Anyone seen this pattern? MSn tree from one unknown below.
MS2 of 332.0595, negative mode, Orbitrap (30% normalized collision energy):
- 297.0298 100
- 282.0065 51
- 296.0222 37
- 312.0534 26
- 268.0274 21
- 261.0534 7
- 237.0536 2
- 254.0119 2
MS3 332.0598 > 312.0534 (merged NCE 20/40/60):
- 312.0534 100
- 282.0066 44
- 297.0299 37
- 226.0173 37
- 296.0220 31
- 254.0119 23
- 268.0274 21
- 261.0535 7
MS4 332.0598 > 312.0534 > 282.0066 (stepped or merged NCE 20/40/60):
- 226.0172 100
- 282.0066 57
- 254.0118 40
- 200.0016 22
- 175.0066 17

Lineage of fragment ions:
C16H12ClFN3O2- -(FH)-> C16H11ClN3O2- -(C2H6)-> C14H5ClN3O2-
Adduct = [M-H]-
Formula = C16H13ClFN3O2
Smiles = COc1cc2ncnc(Nc3ccc(Cl)cc3F)c2cc1OC
